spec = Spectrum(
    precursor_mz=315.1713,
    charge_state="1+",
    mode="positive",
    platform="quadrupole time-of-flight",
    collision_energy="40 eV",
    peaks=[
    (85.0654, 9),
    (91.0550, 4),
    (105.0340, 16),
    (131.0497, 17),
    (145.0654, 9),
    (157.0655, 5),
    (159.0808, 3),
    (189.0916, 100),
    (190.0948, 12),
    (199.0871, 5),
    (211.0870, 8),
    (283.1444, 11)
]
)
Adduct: [M+H]+
Formula: C18H22N2O3
Smiles: COC1(c2noc(-c3ccc(C4CCCOC4)cc3)n2)CCC1
